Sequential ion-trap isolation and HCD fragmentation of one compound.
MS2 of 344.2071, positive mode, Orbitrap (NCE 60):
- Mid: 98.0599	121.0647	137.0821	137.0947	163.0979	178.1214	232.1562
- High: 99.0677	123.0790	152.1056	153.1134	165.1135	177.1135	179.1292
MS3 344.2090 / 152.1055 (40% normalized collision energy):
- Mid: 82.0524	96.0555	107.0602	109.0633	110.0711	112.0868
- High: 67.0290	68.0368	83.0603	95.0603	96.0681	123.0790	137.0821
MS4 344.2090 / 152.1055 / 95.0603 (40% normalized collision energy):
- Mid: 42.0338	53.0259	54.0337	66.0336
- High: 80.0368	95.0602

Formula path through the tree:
C18H26N5O2+, minus C11H14NO2 gives C7H12N4+, minus C2H5N2 gives C5H7N2+
So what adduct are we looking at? [M+H]+. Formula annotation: C18H25N5O2. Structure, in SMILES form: Cc1nc(NCCNC(=O)C(C)Oc2ccccc2)cc(N(C)C)n1.
